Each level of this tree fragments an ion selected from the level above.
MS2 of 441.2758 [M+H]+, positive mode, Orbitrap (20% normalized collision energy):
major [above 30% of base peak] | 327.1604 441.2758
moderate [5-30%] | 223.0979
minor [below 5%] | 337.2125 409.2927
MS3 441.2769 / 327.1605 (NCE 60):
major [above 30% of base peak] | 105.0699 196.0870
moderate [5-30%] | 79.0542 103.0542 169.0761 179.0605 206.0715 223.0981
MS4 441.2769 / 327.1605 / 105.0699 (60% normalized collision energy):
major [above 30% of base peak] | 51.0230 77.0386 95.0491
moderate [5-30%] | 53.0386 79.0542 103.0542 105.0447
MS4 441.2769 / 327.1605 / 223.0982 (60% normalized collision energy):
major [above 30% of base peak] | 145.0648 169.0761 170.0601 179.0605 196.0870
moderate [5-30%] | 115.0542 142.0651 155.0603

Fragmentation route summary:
C27H33N6+, minus C6H14N2 gives C21H19N4+, minus C13H10N4 gives C8H9+
C27H33N6+, minus C6H14N2 gives C21H19N4+, minus C8H8 gives C13H11N4+
formula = C27H32N6
class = Organoheterocyclic compounds > Pyrroles > Substituted pyrroles
smiles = c1(CN2CCN(CC)CC2)ccc(-c2cc3c(NC(C)c4ccccc4)ncnc3[nH]2)cc1
name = 6-[4-[(4-ethylpiperazin-1-yl)methyl]phenyl]-N-[(1R)-1-phenylethyl]-1,7-dihydropyrrolo[2,3-d]pyrimidin-4-imine
